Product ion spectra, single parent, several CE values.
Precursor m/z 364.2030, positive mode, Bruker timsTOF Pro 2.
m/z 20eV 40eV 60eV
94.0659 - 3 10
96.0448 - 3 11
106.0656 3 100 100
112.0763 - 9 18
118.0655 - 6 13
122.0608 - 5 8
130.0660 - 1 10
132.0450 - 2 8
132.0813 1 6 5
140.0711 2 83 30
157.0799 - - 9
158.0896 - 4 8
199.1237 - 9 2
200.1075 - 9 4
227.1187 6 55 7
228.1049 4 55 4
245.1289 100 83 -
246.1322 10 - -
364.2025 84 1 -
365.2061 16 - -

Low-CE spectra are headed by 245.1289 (C14H17N2O2+); high-CE spectra are headed by 106.0656 (C7H8N+).
Adduct: [M+H]+
Fragments: 245.1289 C14H17N2O2+; 228.1049 C14H14NO2+; 227.1187 C14H15N2O+; 140.0711 C7H10NO2+; 130.0660 C9H8N+; 118.0655 C8H8N+; 112.0763 C6H10NO+; 106.0656 C7H8N+
Formula: C22H25N3O2
Smiles: CC1CC(C(=O)Nc2ccccc2CN2CCc3ccccc32)CC(=O)N1
